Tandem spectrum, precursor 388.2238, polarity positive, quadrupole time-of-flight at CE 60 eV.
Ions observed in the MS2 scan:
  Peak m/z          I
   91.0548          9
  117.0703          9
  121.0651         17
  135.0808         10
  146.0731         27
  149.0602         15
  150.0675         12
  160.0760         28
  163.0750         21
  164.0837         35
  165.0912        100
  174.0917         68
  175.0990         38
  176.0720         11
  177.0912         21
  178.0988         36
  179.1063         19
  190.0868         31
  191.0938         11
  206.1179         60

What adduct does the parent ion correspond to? [M+H]+. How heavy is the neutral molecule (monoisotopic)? 387.2158. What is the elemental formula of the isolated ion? C21H30N3O4+. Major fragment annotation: 206.1179 C12H16NO2+, 178.0988 C9H12N3O+, 175.0990 C11H13NO+, 174.0917 C11H12NO+, 165.0912 C10H13O2+. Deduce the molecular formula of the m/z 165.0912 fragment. C10H13O2+. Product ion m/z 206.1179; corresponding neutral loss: C9H14N2O2. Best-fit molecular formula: C21H29N3O4. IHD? 9. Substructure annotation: amide, methoxy, tertiary amine, benzene ring. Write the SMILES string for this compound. COc1cc2c(cc1OC)CN(CC(=O)N1CC(NC(=O)C3CCC3)C1)CC2.
